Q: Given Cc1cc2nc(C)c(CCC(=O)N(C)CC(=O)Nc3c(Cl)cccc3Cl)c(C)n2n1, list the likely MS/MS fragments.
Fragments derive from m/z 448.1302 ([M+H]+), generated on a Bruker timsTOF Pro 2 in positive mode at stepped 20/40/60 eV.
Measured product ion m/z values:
strong (>30%): 174.103 448.130
medium (5-30%): 216.114 287.151
weak (<5%): 133.077
CCS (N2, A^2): 188.1
